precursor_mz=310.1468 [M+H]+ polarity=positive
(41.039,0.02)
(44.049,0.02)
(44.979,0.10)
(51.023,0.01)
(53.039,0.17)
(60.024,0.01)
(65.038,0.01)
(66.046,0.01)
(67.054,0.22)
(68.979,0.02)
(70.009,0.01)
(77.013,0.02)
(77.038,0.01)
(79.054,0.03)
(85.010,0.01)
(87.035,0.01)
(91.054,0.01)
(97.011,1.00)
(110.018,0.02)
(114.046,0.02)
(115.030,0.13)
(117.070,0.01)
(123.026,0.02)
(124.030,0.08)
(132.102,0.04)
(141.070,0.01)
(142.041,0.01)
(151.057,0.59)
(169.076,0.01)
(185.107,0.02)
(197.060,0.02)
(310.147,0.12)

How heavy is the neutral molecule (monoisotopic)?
309.1399
Which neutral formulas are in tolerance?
C16H23NO3S (-1.1 ppm), C17H16FN5 (+1.8 ppm), C9H23N7OS2 (-3.3 ppm), C16H21ClFN3 (-4.1 ppm), C13H24FNO4S (-4.8 ppm); 13 CHNOPSFCl formulas within 5 ppm
Which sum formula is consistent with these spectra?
C16H23NO3S
What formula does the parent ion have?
C16H24NO3S+
Propose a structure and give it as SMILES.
CN(CC1COCCO1)C(=O)C1(c2cccs2)CCCC1
MS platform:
Orbitrap ID-X, MSn scans merged into one pseudo-MS2
Which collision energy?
merged NCE 20/30/40/60
